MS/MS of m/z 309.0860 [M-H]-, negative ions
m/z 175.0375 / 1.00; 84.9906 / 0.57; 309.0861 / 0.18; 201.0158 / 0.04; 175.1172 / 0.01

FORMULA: C15H13F3N2O2
SMILES: FC(F)(F)Oc1cccc(CC(=O)Nc2cnccc2C)c1
INSTRUMENT: Bruker timsTOF Pro 2
COLLISION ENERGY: 20 eV
CCS: 169.0
